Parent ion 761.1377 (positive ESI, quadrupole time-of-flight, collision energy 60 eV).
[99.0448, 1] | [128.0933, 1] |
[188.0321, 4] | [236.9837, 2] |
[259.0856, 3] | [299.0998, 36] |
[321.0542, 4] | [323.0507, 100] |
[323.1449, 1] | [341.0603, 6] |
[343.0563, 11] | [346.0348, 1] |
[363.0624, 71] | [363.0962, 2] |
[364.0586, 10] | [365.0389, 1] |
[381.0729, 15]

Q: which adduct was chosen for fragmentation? [2M+H]+. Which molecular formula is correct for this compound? C14H15F3N2O5S. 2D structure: CC1(CNS(=O)(=O)c2ccc(C(=O)O)c(C(F)(F)F)c2)CCC(=O)N1.
